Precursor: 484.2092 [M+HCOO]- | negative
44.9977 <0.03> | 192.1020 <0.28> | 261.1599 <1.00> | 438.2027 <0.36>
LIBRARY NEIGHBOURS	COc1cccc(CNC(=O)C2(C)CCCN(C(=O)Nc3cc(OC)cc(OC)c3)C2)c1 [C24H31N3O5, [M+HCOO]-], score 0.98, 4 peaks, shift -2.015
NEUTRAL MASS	439.2107
FORMULA	C24H29N3O5
NAME	N1-(2,3-DIHYDRO-1,4-BENZODIOXIN-6-YL)-N3-[(3-METHOXYPHENYL)METHYL]-3-METHYLPIPERIDINE-1,3-DICARBOXAMIDE
SMILES	COc1cccc(CNC(=O)C2(C)CCCN(C(=O)Nc3ccc4c(c3)OCCO4)C2)c1
INSTRUMENT	Orbitrap ID-X
COLLISION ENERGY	merged NCE 15/20/60
